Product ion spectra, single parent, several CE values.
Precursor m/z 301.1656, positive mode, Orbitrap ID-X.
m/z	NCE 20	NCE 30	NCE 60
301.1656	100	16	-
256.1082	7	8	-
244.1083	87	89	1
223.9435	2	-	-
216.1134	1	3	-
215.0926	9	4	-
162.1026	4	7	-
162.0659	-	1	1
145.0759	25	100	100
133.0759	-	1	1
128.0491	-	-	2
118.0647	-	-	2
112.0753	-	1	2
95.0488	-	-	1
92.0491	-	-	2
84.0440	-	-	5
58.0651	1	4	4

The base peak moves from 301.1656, C16H21N4O2+, at the lowest energy to 145.0759, C9H9N2+, at the highest.
adduct: [M+H]+
fragments: 244.1083 C13H14N3O2+, 145.0759 C9H9N2+
formula: C16H20N4O2
smiles: CCN1CC(C(=O)NCc2nc3ccccc3n2C)CC1=O
